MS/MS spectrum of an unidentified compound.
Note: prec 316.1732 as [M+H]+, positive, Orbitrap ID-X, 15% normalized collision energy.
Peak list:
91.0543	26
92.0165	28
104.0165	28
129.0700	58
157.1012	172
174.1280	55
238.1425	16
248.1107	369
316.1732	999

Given [M+H]+, one obtains M = 316.1732 - 1.0073 = 315.1659 Da.
Searched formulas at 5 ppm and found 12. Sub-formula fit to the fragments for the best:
C11H27ClFN5S -0.2 ppm, 56%
C19H25NOS +0.8 ppm, 98%
C9H23F2N7OS +2.0 ppm, 94%
Selected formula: C19H25NOS (error +0.8 ppm, RDBE 8).
Given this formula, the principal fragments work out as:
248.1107 C14H18NOS+, loss of C5H8
174.1280 C12H16N+, loss of C7H10OS
157.1012 C12H13+, loss of C7H13NOS
129.0700 C10H9+, loss of C9H17NOS
We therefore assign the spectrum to O=C(CSC1CCCC1)N1CC2(CC(c3ccccc3)C2)C1, a compound of formula C19H25NOS.
